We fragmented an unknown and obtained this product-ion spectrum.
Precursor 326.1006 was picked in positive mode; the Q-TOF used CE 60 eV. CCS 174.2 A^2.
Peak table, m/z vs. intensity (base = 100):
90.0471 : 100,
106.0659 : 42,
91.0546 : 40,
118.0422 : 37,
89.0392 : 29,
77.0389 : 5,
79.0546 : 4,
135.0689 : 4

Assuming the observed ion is [M+H]+, M is 326.1006 - 1.0073 = 325.0933 Da.
Elemental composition C16H14F3NO3 (+2.3 ppm, RDBE 9), picked from 64 formulas within 10 ppm.
Annotated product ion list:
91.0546 C7H7+, loss of C9H8F3NO3; benzyl/tropylium
79.0546 C6H7+, loss of C10H8F3NO3
77.0389 C6H5+, loss of C10H10F3NO3; phenyl
The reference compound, NC(=O)c1ccc(COc2ccccc2OCC(F)(F)F)cc1, has the formula C16H14F3NO3.
